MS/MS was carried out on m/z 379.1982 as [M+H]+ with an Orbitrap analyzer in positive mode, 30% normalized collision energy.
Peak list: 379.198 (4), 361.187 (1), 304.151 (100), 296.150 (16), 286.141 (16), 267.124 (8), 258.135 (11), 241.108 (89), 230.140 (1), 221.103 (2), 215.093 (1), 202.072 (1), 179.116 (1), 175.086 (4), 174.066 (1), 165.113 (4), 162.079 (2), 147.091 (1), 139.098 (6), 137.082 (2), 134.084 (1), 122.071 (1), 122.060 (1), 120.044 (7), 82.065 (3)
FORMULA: C19H22N8O
SMILES: Cc1nc(CN2CCN(c3ccc(C(=O)Nc4ccccc4)nn3)CC2)n[nH]1
NAME: 6-{4-[(5-methyl-1H-1,2,4-triazol-3-yl)methyl]piperazin-1-yl}-N-phenylpyridazine-3-carboxamide
